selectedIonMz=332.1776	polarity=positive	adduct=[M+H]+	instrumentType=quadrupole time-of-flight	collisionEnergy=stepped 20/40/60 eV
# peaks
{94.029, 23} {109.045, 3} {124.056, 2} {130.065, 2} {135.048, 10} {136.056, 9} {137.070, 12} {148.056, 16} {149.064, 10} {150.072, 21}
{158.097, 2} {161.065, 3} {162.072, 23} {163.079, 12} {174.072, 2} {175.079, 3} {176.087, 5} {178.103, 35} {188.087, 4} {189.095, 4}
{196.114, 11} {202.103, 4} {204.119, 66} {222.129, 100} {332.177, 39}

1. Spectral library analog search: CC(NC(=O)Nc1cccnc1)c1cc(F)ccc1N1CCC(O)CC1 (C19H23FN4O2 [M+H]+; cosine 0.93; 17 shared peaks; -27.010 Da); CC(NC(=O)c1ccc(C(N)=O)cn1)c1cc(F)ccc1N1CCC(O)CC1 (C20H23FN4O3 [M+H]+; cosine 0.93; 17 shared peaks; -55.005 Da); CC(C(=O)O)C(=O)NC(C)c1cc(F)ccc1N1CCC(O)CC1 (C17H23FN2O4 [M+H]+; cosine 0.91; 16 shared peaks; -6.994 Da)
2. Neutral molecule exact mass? 331.1696
3. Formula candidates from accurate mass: C18H22FN3O2 (+2.2 ppm), C10H27ClFN7S (-5.4 ppm), C16H30NO2PS (-9.6 ppm); 36 CHNOPSFCl formulas within 10 ppm
4. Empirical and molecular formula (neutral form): C18H22FN3O2
5. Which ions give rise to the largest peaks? 222.129 C13H17FNO+; 204.119 C13H15FN+; 178.103 C11H13FN+
6. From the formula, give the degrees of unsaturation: 9
7. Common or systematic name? N-{1-[5-fluoro-2-(4-hydroxypiperidin-1-yl)phenyl]ethyl}-1H-pyrrole-2-carboxamide
8. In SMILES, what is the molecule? CC(NC(=O)c1ccc[nH]1)c1cc(F)ccc1N1CCC(O)CC1
